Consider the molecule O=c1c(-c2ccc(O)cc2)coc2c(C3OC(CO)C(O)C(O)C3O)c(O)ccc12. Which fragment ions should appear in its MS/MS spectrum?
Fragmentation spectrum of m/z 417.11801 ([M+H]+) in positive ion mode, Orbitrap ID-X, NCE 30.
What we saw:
medium (5-30%) at m/z 119.08543,321.07693 [C19H13O5+],351.08768 [C20H15O6+],363.08762 [C21H15O6+],381.09833 [C21H17O7+].
large (>30%) at m/z 267.06592 [C16H11O4+],297.07690 [C17H13O5+].
